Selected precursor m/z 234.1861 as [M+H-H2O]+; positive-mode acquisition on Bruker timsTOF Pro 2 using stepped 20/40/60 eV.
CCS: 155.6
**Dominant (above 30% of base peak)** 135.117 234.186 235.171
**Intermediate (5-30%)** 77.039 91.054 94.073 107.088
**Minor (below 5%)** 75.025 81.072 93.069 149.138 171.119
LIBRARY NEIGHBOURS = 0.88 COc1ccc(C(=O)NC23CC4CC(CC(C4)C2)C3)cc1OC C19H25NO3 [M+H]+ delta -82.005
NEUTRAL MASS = 251.1885
FORMULA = C15H25NO2
FRAGMENTS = 135.117 C10H15+, 107.088 C8H11+, 93.069 C7H9+
RDBE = 4
SMILES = O=C(CC12CC3CC(CC(C3)C1)C2)NCCCO
